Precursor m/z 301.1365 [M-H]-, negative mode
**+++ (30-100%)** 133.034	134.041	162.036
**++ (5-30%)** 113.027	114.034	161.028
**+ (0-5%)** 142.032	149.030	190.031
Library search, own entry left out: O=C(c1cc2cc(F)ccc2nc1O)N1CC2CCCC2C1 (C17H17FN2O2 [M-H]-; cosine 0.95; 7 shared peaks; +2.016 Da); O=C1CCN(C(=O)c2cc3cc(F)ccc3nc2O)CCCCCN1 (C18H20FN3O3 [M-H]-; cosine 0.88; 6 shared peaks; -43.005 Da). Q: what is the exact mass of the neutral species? 302.1431. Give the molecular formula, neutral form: C17H19FN2O2. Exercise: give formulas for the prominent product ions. 162.036 C9H5FNO-; 134.041 C8H5FN-; 133.034 C8H4FN-. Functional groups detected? amide; benzene ring; pyridine; aryl fluoride. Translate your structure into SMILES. CN(C(=O)c1cc2cc(F)ccc2nc1O)C1(C)CCCC1. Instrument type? Bruker timsTOF Pro 2. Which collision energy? 60 eV. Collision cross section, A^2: 173.1.
